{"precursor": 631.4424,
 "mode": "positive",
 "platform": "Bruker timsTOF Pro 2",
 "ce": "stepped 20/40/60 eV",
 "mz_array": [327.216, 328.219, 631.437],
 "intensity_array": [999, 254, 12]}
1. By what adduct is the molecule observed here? [2M+Na]+
2. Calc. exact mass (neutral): 304.2263
3. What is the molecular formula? C17H28N4O
